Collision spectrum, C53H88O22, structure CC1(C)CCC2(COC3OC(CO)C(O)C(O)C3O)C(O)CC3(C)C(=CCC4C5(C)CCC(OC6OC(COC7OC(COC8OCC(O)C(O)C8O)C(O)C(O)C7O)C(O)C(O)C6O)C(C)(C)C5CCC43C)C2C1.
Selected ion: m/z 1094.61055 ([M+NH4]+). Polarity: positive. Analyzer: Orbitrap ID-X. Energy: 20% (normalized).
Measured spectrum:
strong (>30%): 145.04944 163.06021 259.08118 295.10284 325.11340 405.35356 407.36829 423.36300
